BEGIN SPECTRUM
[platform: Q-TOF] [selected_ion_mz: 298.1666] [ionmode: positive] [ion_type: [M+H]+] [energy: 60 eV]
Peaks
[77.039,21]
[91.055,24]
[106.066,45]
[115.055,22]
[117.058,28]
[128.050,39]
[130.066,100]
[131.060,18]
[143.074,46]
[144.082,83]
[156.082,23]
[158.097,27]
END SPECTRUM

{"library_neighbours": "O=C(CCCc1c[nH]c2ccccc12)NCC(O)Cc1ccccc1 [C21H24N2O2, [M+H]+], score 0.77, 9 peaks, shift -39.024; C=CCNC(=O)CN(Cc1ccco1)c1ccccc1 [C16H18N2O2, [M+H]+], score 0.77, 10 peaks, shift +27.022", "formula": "C16H19N5O", "fragments": "144.082 C10H10N+; 143.074 C10H9N+; 130.066 C9H8N+; 128.050 C9H6N+; 106.066 C7H8N+", "smiles": "c1cccc2c1N(C(=O)Cn1cnnn1)C1CCCCC21C"}
